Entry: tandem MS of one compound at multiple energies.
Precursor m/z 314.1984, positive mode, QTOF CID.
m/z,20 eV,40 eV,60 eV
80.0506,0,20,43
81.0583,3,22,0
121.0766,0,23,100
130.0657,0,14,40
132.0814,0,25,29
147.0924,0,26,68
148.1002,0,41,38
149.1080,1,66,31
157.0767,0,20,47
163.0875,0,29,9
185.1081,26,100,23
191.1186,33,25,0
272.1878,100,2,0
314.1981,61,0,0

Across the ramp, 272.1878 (C15H22N5+) is the base peak at the low end and 121.0766 (C7H9N2+) at the high end.
Question: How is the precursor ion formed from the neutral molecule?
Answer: [M+H]+
Question: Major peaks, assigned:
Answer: 272.1878 C15H22N5+, 191.1186 C11H15N2O+, 185.1081 C12H13N2+, 163.0875 C9H11N2O+, 157.0767 C10H9N2+, 149.1080 C9H13N2+, 148.1002 C9H12N2+, 147.0924 C9H11N2+
Question: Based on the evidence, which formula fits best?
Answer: C17H23N5O
Question: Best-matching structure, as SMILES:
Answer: CC(=O)Nc1cccc2c1CCCN2Cc1cn(C(C)C)nn1
Question: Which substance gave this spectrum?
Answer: N-(1-{[1-(propan-2-yl)-1H-1,2,3-triazol-4-yl]methyl}-1,2,3,4-tetrahydroquinolin-5-yl)acetamide
